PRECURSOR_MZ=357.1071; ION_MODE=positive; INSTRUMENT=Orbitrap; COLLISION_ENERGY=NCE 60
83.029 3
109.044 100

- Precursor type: [M+H]+
- Give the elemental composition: C19H17FN2O2S
- Assign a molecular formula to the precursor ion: C19H18FN2O2S+
- Determine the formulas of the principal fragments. 109.044 C7H6F+
- List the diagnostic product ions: 109.044 = fluorobenzyl
- Deduced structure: CCOc1ccc(-n2ccnc(SCc3ccccc3F)c2=O)cc1
